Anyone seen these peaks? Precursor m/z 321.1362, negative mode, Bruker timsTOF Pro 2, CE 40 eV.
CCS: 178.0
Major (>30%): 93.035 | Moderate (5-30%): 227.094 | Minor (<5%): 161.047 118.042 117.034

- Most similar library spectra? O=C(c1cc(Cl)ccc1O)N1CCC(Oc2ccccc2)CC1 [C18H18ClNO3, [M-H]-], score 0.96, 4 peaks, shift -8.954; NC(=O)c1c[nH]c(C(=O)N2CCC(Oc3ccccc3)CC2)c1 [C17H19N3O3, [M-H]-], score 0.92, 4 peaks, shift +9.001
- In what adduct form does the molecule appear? [M-H]-
- What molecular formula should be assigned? C18H18N4O2
- Hydrogen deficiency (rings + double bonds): 12
- Key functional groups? amide, benzene ring, pyrrolidine
- Can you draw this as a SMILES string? O=C(c1cccc2nn[nH]c12)N1CCCC1COc1ccccc1
- Compound: 7-[2-(phenoxymethyl)pyrrolidine-1-carbonyl]-1H-1,2,3-benzotriazole
